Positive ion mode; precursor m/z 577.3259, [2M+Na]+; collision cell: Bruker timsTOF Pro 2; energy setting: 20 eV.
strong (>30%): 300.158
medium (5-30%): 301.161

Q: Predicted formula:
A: C16H23NO3
Q: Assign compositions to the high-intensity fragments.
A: 300.158 C16H23NNaO3+
